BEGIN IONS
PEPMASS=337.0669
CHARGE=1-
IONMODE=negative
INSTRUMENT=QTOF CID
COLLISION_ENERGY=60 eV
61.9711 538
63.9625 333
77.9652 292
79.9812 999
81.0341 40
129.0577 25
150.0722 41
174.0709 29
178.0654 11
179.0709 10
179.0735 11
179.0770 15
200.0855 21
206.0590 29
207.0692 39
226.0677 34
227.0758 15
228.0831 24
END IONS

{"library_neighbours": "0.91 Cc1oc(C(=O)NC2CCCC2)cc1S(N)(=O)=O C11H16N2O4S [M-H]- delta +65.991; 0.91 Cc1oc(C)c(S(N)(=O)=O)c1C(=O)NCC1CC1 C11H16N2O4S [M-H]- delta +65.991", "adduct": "[M-H]-", "formula": "C15H15FN2O4S", "precursor_ion": "C15H14FN2O4S-", "fragments": "226.0677 C14H9FNO-, 150.0722 C9H9FN-, 81.0341 C5H5O-, 79.9812 H2NO2S-, 77.9652 NO2S-, 63.9625 O2S-, 61.9711 NOS-", "smiles": "Cc1oc(S(N)(=O)=O)cc1C(=O)Nc1ccc(C2CC2)c(F)c1"}
